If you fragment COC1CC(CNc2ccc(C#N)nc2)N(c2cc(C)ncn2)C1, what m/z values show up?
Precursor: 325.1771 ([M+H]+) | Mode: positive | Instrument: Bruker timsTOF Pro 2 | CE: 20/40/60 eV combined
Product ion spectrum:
BEGIN PEAKS
* 93.046 [5%]
* 122.072 [6%]
* 133.073 [3%] C8H9N2+
* 134.072 [52%]
* 146.074 [3%]
* 147.089 [3%] C9H11N2+
* 150.067 [4%]
* 159.080 [3%]
* 174.104 [29%]
* 184.088 [4%]
* 206.130 [100%]
* 325.178 [48%]
END PEAKS
Collision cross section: 178.7
